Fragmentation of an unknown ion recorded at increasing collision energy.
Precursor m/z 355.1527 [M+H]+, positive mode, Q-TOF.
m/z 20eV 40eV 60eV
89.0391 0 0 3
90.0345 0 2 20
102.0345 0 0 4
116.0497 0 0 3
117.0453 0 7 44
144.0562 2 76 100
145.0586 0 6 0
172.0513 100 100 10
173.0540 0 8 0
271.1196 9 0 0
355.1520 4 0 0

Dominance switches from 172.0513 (C9H6N3O+) to 144.0562 (C8H6N3+) across the collision energy range.
Fragments	172.0513 C9H6N3O+, 144.0562 C8H6N3+, 117.0453 C7H5N2+, 90.0345 C6H4N+
Formula	C17H18N6O3
Smiles	Cc1noc(C2C(C)OCCN2C(=O)c2cccc(-c3ncn[nH]3)c2)n1
